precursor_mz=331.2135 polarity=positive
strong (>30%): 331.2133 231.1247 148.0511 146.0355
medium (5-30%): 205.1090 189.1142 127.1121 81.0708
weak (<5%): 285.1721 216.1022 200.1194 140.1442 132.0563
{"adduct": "[M+H]+", "candidate_formulas": "C9H28FN8O2P (+1.6 ppm), C18H26N4O2 (+2.0 ppm), C13H27ClN8 (+4.6 ppm), C12H28F2N4O4 (-5.0 ppm); 19 CHNOPSFCl formulas within 10 ppm", "formula": "C18H26N4O2", "precursor_ion": "C18H27N4O2+", "fragments": "231.1247 C12H15N4O+; 148.0511 C7H6N3O+; 146.0355 C7H4N3O+", "smiles": "CCCN(C(=O)c1cnn2ccncc12)C1CC(OCC)C1(C)C", "instrument": "Bruker timsTOF Pro 2", "collision_energy": "20 eV", "ccs": "188.2"}
